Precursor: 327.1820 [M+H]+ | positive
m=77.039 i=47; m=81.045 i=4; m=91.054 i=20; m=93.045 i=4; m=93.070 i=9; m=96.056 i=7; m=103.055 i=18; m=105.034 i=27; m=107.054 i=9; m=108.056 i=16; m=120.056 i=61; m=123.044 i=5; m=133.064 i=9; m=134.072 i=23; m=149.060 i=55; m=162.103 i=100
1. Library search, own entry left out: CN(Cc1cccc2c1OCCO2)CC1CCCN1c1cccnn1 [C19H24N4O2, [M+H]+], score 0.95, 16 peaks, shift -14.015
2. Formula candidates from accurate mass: C18H22N4O2 (+1.4 ppm), C10H26N6O4S (+3.4 ppm), C16H32Cl2O2 (-9.8 ppm); 34 CHNOPSFCl formulas within 10 ppm
3. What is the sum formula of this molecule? C18H22N4O2
4. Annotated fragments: 162.103 C9H12N3+; 149.060 C9H9O2+; 120.056 C6H6N3+; 105.034 C7H5O+; 77.039 C6H5+
5. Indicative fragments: 91.054 = benzyl/tropylium, 77.039 = phenyl
6. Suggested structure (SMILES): n1ncccc1N1CCCC1CNCc1cccc2c1OCCO2
7. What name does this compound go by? [(2,3-dihydro-1,4-benzodioxin-5-yl)methyl]({[1-(pyridazin-3-yl)pyrrolidin-2-yl]methyl})amine
8. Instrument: Bruker timsTOF Pro 2
9. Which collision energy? 60 eV
10. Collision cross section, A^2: 176.7
